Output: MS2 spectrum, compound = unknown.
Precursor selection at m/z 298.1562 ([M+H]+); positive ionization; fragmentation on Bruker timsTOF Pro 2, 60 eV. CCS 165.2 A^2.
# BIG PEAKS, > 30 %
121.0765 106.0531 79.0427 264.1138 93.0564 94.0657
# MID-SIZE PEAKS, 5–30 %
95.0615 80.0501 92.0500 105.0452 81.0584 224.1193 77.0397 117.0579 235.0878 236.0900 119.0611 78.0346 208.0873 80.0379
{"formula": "C17H19N3O2", "name": "1-[4-(dimethylamino)pyridine-2-carbonyl]-1,2,3,4-tetrahydroquinolin-8-ol", "smiles": "c1ccc2c(c1O)N(C(=O)c1cc(N(C)C)ccn1)CCC2"}
